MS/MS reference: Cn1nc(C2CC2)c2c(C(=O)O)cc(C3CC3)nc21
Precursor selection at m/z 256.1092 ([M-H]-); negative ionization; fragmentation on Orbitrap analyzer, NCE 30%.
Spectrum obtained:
143.062:7.4, 196.089:2.3 C12H10N3-, 197.096:81.6
212.120:100.0 C13H14N3-, 256.110:6.8 C14H14N3O2-
